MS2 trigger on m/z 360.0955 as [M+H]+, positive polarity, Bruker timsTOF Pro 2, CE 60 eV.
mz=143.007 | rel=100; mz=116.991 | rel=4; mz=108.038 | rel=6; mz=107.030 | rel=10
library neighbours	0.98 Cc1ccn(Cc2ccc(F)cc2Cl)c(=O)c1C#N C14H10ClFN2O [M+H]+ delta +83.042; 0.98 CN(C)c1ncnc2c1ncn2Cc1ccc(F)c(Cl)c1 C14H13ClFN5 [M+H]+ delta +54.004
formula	C15H19ClFN3O2S
smiles	N#CCCCS(=O)(=O)N1CCN(Cc2ccc(F)cc2Cl)CC1
